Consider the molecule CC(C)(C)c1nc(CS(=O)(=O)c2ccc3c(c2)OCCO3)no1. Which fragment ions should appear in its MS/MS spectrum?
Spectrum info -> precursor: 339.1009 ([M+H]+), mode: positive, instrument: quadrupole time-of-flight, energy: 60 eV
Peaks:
<mz_values>80.0261 107.0612 108.0213 121.0296 135.0555 136.0532 156.9967 183.0117</mz_values>
<intensity_values>93 19 39 38 39 100 13 13</intensity_values>
<ann>"C5H4O+" "C6H7N2+" "C6H4O2+" "C7H5O2+" "" "C8H8O2+" "C6H5O3S+" "C8H7O3S+"</ann>
